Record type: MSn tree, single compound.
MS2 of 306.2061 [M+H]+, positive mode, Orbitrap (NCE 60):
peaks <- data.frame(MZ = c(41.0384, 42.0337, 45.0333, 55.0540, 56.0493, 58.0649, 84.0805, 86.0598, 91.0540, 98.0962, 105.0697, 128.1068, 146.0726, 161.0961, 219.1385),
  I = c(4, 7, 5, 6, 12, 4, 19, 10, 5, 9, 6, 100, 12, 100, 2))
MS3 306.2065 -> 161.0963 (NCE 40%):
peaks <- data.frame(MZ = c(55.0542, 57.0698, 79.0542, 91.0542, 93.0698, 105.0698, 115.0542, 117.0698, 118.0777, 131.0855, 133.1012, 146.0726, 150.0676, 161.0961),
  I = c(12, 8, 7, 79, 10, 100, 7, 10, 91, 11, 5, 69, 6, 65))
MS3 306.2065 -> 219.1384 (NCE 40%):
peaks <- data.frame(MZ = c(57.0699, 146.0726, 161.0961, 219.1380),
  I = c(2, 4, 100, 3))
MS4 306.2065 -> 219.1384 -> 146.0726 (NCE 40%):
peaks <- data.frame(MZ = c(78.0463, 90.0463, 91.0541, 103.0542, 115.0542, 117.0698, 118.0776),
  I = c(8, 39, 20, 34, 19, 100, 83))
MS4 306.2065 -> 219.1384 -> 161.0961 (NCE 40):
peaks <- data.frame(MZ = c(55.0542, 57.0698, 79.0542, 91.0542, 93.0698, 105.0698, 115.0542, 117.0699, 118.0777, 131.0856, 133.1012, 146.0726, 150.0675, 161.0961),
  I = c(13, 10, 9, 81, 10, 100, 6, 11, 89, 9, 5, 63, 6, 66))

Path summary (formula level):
C18H28NO3+ -(C7H15NO2)-> C11H13O+
C18H28NO3+ -(C4H9NO)-> C14H19O2+ -(C4H9O)-> C10H10O+
C18H28NO3+ -(C4H9NO)-> C14H19O2+ -(C3H6O)-> C11H13O+
formula: C18H27NO3
smiles: CC(CN1CCOCC1)OC(=O)c1ccc(C(C)(C)C)cc1
name: 1-(morpholin-4-yl)propan-2-yl 4-tert-butylbenzoate
